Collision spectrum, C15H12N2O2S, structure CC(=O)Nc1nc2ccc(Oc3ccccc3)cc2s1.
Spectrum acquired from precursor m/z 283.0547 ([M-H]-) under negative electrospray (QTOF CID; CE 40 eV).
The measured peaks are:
135.9863 (0.09)
148.0099 (0.19)
162.9974 (0.13)
164.0051 (0.67)
190.9922 (0.27)
206.0158 (0.13)
241.0451 (1.00)
Ion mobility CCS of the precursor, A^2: 168.7
